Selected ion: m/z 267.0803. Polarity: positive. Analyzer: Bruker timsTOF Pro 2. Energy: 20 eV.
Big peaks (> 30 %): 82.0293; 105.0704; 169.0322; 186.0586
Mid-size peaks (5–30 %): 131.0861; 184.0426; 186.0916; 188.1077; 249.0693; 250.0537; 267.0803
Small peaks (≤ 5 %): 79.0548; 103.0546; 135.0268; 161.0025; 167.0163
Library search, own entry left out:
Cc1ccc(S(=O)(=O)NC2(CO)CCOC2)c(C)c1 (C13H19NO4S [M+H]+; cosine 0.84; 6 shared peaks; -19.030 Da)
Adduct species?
[M+H]+
Which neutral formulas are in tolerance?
C12H14N2O3S (+1.9 ppm), C15H10F4 (+4.4 ppm), C13H7FN6 (+5.3 ppm), C12H14F4S (-8.3 ppm); 31 CHNOPSFCl formulas within 10 ppm
State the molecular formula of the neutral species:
C12H14N2O3S
State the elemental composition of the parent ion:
C12H15N2O3S+
Which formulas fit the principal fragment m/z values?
250.0537 C12H12NO3S+, 249.0693 C12H13N2O2S+, 186.0586 C8H12NO2S+, 184.0426 C8H10NO2S+, 169.0322 C8H9O2S+, 167.0163 C8H7O2S+, 105.0704 C8H9+, 82.0293 C4H4NO+
Neutral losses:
H3N (ammonia) to 250.0537; H2O (water) to 249.0693
Unsaturation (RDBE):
7
SMILES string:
O=S(=O)(NCc1cocn1)c1ccccc1CC
